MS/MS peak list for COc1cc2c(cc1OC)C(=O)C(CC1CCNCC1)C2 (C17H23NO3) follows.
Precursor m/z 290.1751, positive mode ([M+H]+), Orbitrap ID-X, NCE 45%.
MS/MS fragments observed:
69.0698 35
81.0698 60
82.0651 100
96.0807 31
98.0964 13
151.0754 42
177.0912 22
189.0911 59
191.0705 14
191.1068 15
192.0783 16
203.1069 20
205.0862 75
229.1226 13
233.1540 13
255.1383 17
261.1489 15
272.1649 14
273.1490 28
290.1755 11
